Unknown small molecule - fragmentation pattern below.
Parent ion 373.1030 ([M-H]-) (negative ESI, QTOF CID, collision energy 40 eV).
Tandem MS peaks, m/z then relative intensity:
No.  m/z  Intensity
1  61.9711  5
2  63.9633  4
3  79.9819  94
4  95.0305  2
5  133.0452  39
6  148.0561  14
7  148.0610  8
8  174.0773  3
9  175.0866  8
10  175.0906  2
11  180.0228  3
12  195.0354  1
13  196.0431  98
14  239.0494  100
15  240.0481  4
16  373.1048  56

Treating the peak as [M-H]- leaves a neutral of 373.1030 + 1.0073 = 374.1103 Da.
For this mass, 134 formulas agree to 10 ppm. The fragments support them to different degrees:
C10H21F2N6O3PS +0.3 ppm, 100%
C19H19FN2O3S +0.6 ppm, 100%
C9H17F3N8O3S +1.7 ppm, 100%
C19H17ClF2N4 -1.9 ppm, 95%
C16H20F2N2O4S -2.4 ppm, 100%
Both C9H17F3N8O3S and C19H19FN2O3S rationalize the MS/MS pattern to the same extent, and the correct formula is C19H19FN2O3S (+0.6 ppm, RDBE 11).
Main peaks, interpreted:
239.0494 C10H11N2O3S-, loss of C9H7F
196.0431 C9H10NO2S-, loss of C10H8FNO
148.0561 C9H7FN-, loss of C10H11NO3S
133.0452 C9H6F-, loss of C10H12N2O3S
79.9819 H2NO2S-, loss of C19H16FNO
63.9633 O2S-, loss of C19H18FN2O
61.9711 NOS-, loss of C19H18FNO2
These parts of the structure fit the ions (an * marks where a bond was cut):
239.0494 *NC(=O)c1cc2c(c(S(N)(=O)=O)c1)CCC2
196.0431 *c1cc2c(c(S(N)(=O)=O)c1)CCC2
148.0561 *NC1CCc2cc(F)ccc21
133.0452 *C1CCc2cc(F)ccc21
Solution: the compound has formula C19H19FN2O3S and SMILES NS(=O)(=O)c1cc(C(=O)NC2CCc3cc(F)ccc32)cc2c1CCC2.
